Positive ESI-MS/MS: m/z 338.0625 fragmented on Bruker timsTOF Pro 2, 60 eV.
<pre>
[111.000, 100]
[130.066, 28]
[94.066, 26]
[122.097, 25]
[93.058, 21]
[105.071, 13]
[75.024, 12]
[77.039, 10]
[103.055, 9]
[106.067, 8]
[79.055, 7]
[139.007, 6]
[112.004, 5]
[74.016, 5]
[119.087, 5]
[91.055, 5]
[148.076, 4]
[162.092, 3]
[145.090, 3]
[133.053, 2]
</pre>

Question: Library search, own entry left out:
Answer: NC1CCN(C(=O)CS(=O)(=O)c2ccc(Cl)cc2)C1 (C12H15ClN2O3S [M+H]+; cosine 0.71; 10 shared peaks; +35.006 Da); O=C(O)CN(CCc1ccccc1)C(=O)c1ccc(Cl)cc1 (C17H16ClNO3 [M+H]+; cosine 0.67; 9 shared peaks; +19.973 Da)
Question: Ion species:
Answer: [M+H]+
Question: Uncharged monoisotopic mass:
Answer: 337.0539
Question: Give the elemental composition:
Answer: C16H16ClNO3S
Question: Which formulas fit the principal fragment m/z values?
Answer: 130.066 C9H8N+; 122.097 C8H12N+; 111.000 C6H4Cl+; 105.071 C8H9+; 94.066 C6H8N+; 93.058 C6H7N+; 77.039 C6H5+; 75.024 C6H3+
Question: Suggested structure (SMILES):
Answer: O=C(CS(=O)(=O)c1ccc(Cl)cc1)Nc1ccc(CC)cc1
Question: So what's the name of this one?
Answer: 2-(4-chlorobenzenesulfonyl)-N-(4-ethylphenyl)acetamide
